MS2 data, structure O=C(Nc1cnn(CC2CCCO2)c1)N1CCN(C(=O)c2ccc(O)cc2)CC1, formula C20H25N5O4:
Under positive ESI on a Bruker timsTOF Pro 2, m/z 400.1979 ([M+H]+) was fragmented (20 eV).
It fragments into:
strong (>30%): 400.1978 280.1768
medium (5-30%): 207.1136 87.0918 121.0287 194.0929 233.0925
